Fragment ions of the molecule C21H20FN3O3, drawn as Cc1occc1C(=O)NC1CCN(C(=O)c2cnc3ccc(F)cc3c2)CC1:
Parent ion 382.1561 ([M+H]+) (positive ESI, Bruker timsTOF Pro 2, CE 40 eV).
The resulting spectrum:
strong (>30%): 109.029 174.036 [C10H5FNO+]
medium (5-30%): 146.041 [C9H5FN+] 176.052 [C10H7FNO+]
